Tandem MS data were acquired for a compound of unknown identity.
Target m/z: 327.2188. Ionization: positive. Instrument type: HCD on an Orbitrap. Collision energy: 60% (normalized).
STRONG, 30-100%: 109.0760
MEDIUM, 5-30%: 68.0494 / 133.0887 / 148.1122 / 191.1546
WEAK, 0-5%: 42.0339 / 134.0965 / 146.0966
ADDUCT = [M+H]+
FORMULA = C19H26N4O
SMILES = Cc1cccc(N2CCN(C(=O)Cc3c(C)n[nH]c3C)CC2)c1C
NAME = 2-(3,5-dimethyl-1H-pyrazol-4-yl)-1-[4-(2,3-dimethylphenyl)piperazin-1-yl]ethan-1-one
